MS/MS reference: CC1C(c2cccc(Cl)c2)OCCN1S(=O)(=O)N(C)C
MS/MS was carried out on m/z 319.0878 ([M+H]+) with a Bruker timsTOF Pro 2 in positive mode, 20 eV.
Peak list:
108.012  23
117.071  3
125.016  9
139.032  3
151.054  100
153.046  6
159.105  4
166.042  4
167.050  4
168.058  13
177.047  5
180.058  9
192.058  14
194.074  92
210.069  35
211.077  90
258.036  3
274.031  59
276.046  3
319.089  48
Collision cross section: 159.8
